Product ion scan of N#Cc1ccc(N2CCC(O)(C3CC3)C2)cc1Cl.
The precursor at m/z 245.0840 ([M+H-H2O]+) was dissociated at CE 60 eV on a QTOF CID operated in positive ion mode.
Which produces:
strong (>30%): 100.0179 141.0572 163.0052
medium (5-30%): 99.0097
CCS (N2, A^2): 158.5
